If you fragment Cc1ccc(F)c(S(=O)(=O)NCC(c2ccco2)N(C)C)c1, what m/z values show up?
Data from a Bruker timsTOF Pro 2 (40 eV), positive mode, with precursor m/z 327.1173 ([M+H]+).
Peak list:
80.050 62 C5H6N+
81.034 53 C5H5O+
83.029 7
92.050 4 C6H6N+
108.045 27
109.046 100 C7H6F+
109.053 49 C6H7NO+
125.040 6
135.093 12
137.052 17
157.012 4 C7H6FOS+
173.007 25 C7H6FO2S+
Ion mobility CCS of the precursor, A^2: 171.3
